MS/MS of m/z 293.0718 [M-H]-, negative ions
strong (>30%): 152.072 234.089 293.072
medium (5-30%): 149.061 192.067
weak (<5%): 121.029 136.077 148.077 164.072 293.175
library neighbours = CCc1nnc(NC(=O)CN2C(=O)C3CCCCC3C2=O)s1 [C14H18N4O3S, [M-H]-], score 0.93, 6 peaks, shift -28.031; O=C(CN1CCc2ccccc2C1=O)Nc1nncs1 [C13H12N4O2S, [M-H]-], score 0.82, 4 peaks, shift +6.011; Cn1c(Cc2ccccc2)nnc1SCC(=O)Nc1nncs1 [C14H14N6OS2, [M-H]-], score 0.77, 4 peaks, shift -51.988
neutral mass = 294.0787
formula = C12H14N4O3S
fragments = 192.067 C10H10NO3-, 164.072 C9H10NO2-, 152.072 C8H10NO2-, 149.061 C9H9O2-
name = 2-(1,3-dioxo-octahydro-1H-isoindol-2-yl)-N-(1,3,4-thiadiazol-2-yl)acetamide
smiles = O=C(CN1C(=O)C2CCCCC2C1=O)Nc1nncs1
instrument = Bruker timsTOF Pro 2
collision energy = stepped 20/40/60 eV
ccs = 163.6
